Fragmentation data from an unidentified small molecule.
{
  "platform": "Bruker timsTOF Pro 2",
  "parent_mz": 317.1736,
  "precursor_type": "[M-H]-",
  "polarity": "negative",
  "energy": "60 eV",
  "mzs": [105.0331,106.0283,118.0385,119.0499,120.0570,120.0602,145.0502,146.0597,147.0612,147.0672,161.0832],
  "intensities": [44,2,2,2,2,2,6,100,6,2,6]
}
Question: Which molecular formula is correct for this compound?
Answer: C15H22N6O2
Question: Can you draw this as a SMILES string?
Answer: C1CN(CCNC(=O)Nc2cnc3c(c2)c(C)nn3C)CCO1
Question: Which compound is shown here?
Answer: 3-{1,3-dimethyl-1H-pyrazolo[3,4-b]pyridin-5-yl}-1-[2-(morpholin-4-yl)ethyl]urea
